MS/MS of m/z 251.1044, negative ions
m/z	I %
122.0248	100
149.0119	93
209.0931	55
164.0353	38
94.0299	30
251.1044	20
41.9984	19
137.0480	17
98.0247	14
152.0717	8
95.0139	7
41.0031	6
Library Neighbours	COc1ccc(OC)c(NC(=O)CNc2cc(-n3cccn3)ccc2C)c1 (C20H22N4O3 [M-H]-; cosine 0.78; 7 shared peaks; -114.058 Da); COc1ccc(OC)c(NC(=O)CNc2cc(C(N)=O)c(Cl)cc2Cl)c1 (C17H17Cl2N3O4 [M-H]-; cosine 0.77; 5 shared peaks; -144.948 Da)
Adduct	[M-H]-
Formula	C12H16N2O4
Smiles	COc1ccc(OC)c(NC(=O)CNC(C)=O)c1
Instrument	Orbitrap ID-X, MSn scans merged into one pseudo-MS2
Collision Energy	NCE 20/30/40/60 merged
